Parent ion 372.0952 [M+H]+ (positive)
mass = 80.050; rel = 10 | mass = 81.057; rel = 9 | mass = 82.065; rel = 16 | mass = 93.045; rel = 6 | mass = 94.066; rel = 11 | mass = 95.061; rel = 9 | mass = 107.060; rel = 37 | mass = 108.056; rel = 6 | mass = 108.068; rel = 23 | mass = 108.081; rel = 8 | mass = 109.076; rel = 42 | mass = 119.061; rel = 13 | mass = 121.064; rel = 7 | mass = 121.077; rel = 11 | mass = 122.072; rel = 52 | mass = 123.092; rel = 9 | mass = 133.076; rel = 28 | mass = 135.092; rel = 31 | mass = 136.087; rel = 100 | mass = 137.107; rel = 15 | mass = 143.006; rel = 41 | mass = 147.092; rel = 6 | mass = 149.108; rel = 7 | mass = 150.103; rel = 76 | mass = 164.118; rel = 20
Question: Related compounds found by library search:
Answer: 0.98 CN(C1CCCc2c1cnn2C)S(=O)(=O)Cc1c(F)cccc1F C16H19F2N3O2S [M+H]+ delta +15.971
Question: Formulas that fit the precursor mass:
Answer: C16H19ClFN3O2S (+2.3 ppm), C13H19F2NO7S (+7.8 ppm), C14H19ClN5O3P (-9.4 ppm); 126 CHNOPSFCl formulas within 10 ppm
Question: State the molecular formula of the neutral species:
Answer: C16H19ClFN3O2S
Question: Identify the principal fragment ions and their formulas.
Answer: 136.087 C7H10N3+, 122.072 C6H8N3+, 109.076 C6H9N2+
Question: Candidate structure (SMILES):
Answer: CN(C1CCCc2c1cnn2C)S(=O)(=O)Cc1cc(Cl)ccc1F
Question: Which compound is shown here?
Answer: 1-(5-chloro-2-fluorophenyl)-N-methyl-N-(1-methyl-4,5,6,7-tetrahydro-1H-indazol-4-yl)methanesulfonamide
Question: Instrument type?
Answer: Bruker timsTOF Pro 2
Question: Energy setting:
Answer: 60 eV
Question: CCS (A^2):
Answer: 181.7
